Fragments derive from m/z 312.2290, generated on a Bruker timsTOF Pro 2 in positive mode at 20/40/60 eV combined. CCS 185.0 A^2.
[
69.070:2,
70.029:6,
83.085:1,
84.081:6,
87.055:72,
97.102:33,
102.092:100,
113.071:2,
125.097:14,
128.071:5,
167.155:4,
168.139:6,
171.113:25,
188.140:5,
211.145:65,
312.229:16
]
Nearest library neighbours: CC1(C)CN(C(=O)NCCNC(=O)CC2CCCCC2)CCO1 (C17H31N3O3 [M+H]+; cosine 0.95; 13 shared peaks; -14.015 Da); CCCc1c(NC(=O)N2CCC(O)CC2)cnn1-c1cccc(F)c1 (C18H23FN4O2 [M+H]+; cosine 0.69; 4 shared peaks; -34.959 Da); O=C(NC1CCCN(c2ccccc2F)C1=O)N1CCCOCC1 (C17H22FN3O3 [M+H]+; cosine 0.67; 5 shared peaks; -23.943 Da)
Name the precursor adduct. [M+H]+
Which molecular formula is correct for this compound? C16H29N3O3
What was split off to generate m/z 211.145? C5H11NO
Degrees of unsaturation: 4
SMILES: CC1CN(C(=O)NCCNC(=O)CC2CCCCC2)CCO1
What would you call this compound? 2-cyclohexyl-N-{2-[(2-methylmorpholine-4-carbonyl)amino]ethyl}acetamide
